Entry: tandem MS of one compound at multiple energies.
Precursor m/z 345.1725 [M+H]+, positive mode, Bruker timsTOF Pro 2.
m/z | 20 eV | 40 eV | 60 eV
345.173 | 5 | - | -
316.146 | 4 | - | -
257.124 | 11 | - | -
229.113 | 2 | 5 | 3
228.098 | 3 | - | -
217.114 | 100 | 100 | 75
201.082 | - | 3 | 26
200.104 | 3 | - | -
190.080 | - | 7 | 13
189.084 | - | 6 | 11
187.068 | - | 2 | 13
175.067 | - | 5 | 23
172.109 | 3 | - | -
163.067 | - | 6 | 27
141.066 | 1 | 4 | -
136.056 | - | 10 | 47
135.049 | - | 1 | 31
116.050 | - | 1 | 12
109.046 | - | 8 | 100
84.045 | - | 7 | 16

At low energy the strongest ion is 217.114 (C13H14FN2+), but at high energy 109.046 (C7H6F+) outgrows it.
formula: C18H21FN4O2
smiles: c1(F)cccc(-n2ccnc2C2N(C(=O)C3(O)CNC3)CC2(C)C)c1
